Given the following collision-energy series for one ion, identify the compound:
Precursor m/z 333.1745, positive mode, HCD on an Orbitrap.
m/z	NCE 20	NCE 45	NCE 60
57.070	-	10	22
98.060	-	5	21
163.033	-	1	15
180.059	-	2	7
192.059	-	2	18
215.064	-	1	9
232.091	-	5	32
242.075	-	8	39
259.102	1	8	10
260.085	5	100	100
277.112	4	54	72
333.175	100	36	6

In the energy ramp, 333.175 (C17H25N4OS+) starts as the base peak and 260.085 (C13H14N3OS+) ends as it.
adduct: [M+H]+
formula: C17H24N4OS
smiles: CCc1cc2c(N3CCC(C(=O)NC(C)(C)C)C3)ncnc2s1
